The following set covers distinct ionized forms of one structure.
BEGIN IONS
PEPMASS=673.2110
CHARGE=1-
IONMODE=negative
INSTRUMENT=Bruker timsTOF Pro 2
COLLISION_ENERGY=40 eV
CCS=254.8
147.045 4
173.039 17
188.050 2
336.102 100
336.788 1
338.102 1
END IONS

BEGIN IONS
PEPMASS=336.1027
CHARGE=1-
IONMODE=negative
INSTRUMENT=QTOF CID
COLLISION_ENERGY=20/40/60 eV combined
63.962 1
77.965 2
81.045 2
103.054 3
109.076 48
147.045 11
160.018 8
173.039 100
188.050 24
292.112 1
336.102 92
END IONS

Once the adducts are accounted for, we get 337.1091 from 673.2110 as [2M-H]-; 337.1100 from 336.1027 as [M-H]-.
- Give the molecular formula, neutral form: C15H19N3O4S
- What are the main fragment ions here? from the [2M-H]- precursor, 336.102 C15H18N3O4S-; 173.039 C6H9N2O2S-; 147.045 C9H7O2-
- What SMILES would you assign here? CCn1cc(S(=O)(=O)NC(Cc2ccccc2)C(=O)O)nc1C
